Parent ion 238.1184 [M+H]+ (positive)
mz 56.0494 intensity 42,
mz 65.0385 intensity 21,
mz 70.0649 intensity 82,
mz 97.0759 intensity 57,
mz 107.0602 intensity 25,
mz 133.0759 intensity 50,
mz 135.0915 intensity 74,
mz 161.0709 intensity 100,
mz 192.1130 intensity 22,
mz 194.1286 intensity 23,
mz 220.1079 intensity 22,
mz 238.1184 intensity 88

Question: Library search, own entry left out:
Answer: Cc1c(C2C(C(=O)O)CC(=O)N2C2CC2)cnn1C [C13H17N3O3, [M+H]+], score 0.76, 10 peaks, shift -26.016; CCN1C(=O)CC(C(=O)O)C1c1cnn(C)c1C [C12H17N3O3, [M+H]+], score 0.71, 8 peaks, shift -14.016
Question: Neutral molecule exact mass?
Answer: 237.1113
Question: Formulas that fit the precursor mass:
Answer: C9H17F2N3S (0.0 ppm), C11H15N3O3 (-0.9 ppm), C6H16ClN7O (+2.7 ppm)
Question: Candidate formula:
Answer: C11H15N3O3
Question: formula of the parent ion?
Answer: C11H16N3O3+
Question: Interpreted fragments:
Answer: 161.0709 C9H9N2O+, 135.0915 C8H11N2+, 70.0649 C4H8N+
Question: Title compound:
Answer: 2-(1,5-dimethyl-1H-pyrazol-4-yl)-1-methyl-5-oxopyrrolidine-3-carboxylic acid
Question: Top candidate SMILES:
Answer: n1(C)ncc(C2C(C(=O)O)CC(=O)N2C)c1C
Question: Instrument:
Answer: Orbitrap ID-X, MSn scans merged into one pseudo-MS2
Question: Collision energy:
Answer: merged NCE 20/30/40/60
